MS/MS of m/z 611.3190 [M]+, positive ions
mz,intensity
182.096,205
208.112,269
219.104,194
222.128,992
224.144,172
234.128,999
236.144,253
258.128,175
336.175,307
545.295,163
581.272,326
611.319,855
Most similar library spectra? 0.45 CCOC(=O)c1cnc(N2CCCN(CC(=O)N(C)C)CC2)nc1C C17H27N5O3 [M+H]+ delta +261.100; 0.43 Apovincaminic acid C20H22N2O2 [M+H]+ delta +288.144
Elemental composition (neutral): C42H44ClN2+
Peak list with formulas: 581.272 C40H38ClN2+; 234.128 C17H16N+; 222.128 C16H16N+
What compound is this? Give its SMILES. CCN1C(=CC=C2CCCC(C=CC3=[N+](CC)c4ccc5ccccc5c4C3(C)C)=C2Cl)C(C)(C)c2c1ccc1ccccc21
MS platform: Orbitrap ID-X, MSn scans merged into one pseudo-MS2
CE: merged NCE 20/40/45/60
